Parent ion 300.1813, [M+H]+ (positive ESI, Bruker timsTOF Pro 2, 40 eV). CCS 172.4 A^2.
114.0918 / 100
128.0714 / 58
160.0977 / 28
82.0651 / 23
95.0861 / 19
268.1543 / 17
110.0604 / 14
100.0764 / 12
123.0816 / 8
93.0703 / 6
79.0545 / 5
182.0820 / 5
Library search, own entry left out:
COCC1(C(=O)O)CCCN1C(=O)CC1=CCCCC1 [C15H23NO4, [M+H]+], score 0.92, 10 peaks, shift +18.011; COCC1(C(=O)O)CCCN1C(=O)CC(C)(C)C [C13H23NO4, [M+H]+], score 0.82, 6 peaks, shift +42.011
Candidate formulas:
C11H21F4N5 (+2.4 ppm), C15H25NO5 (+2.5 ppm), C8H23ClFN9 (-2.9 ppm), C9H26N5O4P (+6.0 ppm), C14H26N3O2P (-7.5 ppm); 16 CHNOPSFCl formulas within 10 ppm
What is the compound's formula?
C15H25NO5
Precursor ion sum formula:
C15H26NO5+
Formula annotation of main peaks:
268.1543 C14H22NO4+; 160.0977 C7H14NO3+; 128.0714 C6H10NO2+; 114.0918 C6H12NO+; 110.0604 C6H8NO+; 100.0764 C5H10NO+; 95.0861 C7H11+; 82.0651 C5H8N+
Best-matching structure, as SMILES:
C(CC1CCOCC1)C(=O)N1CCCC1(COC)C(=O)O
Identified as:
2-(methoxymethyl)-1-[3-(oxan-4-yl)propanoyl]pyrrolidine-2-carboxylic acid
